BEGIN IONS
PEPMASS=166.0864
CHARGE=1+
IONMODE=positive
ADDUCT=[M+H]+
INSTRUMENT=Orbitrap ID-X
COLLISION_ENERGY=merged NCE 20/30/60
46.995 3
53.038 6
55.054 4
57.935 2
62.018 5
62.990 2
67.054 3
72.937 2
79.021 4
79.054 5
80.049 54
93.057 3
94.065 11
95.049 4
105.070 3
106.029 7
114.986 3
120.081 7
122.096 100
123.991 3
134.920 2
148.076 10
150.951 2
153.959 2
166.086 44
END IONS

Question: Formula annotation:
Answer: C9H11NO2
Question: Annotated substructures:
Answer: carboxylic acid
Question: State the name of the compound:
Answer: 5,6,7,8-tetrahydroindolizine-2-carboxylic acid
Question: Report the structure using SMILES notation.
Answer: O=C(O)c1cc2n(c1)CCCC2
